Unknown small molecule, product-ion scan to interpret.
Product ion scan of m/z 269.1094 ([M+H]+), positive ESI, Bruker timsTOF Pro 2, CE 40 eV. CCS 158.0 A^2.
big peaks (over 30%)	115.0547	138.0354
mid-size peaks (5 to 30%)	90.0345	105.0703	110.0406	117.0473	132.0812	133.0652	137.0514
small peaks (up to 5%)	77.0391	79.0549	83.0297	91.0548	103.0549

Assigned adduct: [M+H]+. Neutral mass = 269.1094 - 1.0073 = 268.1021 Da.
Formula: C16H13FN2O, +3.5 ppm, RDBE 11 (one of 23 candidates at 10 ppm).
Top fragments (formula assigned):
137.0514 C7H6FN2+, loss of C9H8O
133.0652 C9H9O+, loss of C7H5FN2
132.0812 C9H10N+, loss of C7H4FNO
115.0547 C9H7+, loss of C7H7FN2O
110.0406 C6H5FN+, loss of C10H9NO
105.0703 C8H9+, loss of C8H5FN2O
Fragments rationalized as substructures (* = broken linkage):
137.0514 *Nc1cccc(F)c1C#N
133.0652 *C1c2ccccc2CC1O
132.0812 *NC1c2ccccc2CC1*
115.0547 *C1Cc2ccccc2C1*
Record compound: 2-fluoro-6-{[(1R,2S)-2-hydroxy-2,3-dihydro-1H-inden-1-yl]amino}benzonitrile [C16H13FN2O] N#Cc1c(F)cccc1NC1c2ccccc2CC1O
